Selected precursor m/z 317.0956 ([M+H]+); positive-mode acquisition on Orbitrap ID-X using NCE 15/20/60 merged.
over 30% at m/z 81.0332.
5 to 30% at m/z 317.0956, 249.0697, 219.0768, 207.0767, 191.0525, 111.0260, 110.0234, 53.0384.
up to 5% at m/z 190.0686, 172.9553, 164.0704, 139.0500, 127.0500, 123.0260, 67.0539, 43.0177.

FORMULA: C16H16N2O3S
GROUPS: amide; furan; thiophene
SMILES: Cc1oncc1C(=O)N(CCc1cccs1)Cc1ccoc1
